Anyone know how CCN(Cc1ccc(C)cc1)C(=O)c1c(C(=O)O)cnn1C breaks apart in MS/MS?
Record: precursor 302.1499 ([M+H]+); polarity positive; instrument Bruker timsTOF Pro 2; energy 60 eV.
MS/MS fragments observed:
m/z 128.0637 | intensity 0.05; m/z 105.0702 | intensity 1.00 | annotation C8H9+; m/z 104.0578 | intensity 0.16; m/z 103.0534 | intensity 0.21 | annotation C8H7+; m/z 103.0512 | intensity 0.09; m/z 92.0481 | intensity 0.03; m/z 82.0297 | intensity 0.05 | annotation C4H4NO+; m/z 79.0540 | intensity 0.23 | annotation C6H7+; m/z 77.0383 | intensity 0.22 | annotation C6H5+; m/z 77.0349 | intensity 0.05
